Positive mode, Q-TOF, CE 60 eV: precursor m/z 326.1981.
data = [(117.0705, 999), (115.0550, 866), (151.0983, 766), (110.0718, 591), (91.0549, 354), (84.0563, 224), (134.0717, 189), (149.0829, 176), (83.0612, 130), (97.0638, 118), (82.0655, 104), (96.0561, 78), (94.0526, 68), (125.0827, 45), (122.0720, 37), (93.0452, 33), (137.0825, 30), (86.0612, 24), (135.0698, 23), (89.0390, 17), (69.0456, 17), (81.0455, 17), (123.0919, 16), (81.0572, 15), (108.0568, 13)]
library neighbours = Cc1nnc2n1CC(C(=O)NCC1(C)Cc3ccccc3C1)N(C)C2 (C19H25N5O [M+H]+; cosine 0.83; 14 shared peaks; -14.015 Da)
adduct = [M+H]+
formula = C18H23N5O
fragments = 151.0983 C7H11N4+; 149.0829 C7H9N4+; 134.0717 C7H8N3+; 117.0705 C9H9+; 115.0550 C9H7+; 110.0718 C5H8N3+; 91.0549 C7H7+; 84.0563 C3H6N3+
diagnostic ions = 91.0549 = benzyl/tropylium
smiles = Cc1nnc2n1CC(C(=O)N(C)C1Cc3ccccc3C1)N(C)C2
name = N-(2,3-dihydro-1H-inden-2-yl)-N,3,7-trimethyl-5H,6H,7H,8H-[1,2,4]triazolo[4,3-a]pyrazine-6-carboxamide
